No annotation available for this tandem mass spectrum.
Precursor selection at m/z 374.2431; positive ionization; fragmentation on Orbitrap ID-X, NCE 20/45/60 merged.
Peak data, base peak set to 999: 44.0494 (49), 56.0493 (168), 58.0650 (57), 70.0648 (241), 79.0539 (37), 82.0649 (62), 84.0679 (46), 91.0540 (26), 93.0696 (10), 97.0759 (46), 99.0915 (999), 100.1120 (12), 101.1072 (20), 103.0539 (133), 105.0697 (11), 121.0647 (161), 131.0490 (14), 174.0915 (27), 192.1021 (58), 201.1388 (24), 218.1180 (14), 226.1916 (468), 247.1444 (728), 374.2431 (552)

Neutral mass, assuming [M+H]+: 374.2431 - 1.0073 = 373.2358 Da.
Considering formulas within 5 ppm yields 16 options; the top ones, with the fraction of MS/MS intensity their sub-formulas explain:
C16H32ClN7O +0.4 ppm, 94%
C21H31N3O3 -1.9 ppm, 96%
C14H28FN9O2 +2.2 ppm, 76%
C14H31N9OS -3.8 ppm, 93%
C19H30F3N3O +4.6 ppm, 75%
Preferred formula C21H31N3O3 -- -1.9 ppm, RDBE 8, strongest fragment support.
MS2 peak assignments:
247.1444 C14H19N2O2+, loss of C7H13NO
226.1916 C12H24N3O+, loss of C9H8O2
99.0915 C5H11N2+, loss of C16H21NO3
70.0648 C4H8N+, loss of C17H24N2O3
56.0493 C3H6N+, loss of C18H26N2O3
Candidate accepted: C1CN(CC(=O)N2CCCCCC2)CCN1C(=O)C(O)Cc1ccccc1, C21H31N3O3.
